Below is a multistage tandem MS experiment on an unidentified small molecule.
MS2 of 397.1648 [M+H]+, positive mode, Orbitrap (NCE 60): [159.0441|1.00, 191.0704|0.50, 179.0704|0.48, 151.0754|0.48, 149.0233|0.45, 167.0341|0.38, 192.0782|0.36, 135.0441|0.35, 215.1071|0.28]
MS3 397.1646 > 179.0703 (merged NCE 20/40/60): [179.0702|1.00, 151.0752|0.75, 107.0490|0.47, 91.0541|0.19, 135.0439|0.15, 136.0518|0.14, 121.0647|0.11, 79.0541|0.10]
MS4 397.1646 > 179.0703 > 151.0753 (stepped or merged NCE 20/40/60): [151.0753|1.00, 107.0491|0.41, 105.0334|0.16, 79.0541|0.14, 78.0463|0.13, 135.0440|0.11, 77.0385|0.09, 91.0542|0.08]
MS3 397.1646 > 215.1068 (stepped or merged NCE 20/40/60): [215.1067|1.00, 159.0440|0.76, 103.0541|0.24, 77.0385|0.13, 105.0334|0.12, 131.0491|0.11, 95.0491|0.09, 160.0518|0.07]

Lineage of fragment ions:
C23H25O6+ -(C13H14O3)-> C10H11O3+ -(CO)-> C9H11O2+
C23H25O6+ -(C9H10O4)-> C14H15O2+
1. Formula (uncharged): C23H24O6
2. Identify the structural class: Phenylpropanoids and polyketides / Isoflavonoids
3. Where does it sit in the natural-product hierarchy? Shikimates and Phenylpropanoids / Isoflavonoids
4. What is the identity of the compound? Dihydrorotenone
5. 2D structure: COc1cc2c(cc1OC)C1C(=O)c3ccc4c(c3OC1CO2)CC(C(C)C)O4
6. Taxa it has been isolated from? Tephrosia candida
